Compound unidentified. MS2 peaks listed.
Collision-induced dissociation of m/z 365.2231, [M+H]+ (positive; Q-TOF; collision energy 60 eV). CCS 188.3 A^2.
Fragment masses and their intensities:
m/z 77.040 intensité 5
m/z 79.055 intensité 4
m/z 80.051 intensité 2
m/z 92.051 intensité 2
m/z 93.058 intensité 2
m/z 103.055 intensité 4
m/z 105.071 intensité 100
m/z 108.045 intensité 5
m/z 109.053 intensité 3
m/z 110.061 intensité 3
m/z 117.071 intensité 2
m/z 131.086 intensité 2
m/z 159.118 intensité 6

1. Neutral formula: C23H28N2O2
2. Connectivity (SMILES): Cc1cccc(C2(C(=O)N3CCC(OCc4ccncc4)C3)CCCC2)c1
